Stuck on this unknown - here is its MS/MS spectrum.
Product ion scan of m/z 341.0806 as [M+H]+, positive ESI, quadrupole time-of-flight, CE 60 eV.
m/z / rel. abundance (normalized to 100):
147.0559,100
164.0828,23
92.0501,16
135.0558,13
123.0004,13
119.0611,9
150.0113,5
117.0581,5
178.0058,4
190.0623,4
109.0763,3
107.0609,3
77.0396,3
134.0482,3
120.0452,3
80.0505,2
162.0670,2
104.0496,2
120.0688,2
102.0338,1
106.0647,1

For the [M+H]+ case the neutral comes to 341.0806 - 1.0073 = 340.0733 Da.
116 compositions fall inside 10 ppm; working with C17H13ClN4O2 (+1.8 ppm; RDBE 13).
MS2 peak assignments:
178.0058 C9H5ClNO+, loss of C8H9N3O
164.0828 C8H10N3O+, loss of C9H4ClNO
150.0113 C8H5ClN+, loss of C9H9N3O2
147.0559 C8H7N2O+, loss of C9H7ClN2O
135.0558 C7H7N2O+, loss of C10H7ClN2O
119.0611 C7H7N2+, loss of C10H7ClN2O2
117.0581 C8H7N+, loss of C9H7ClN3O2
Hence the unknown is c1(CNC(=O)c2cc3ccc(Cl)cc3[nH]2)ccc2[nH]c(=O)[nH]c2c1, corresponding to C17H13ClN4O2.
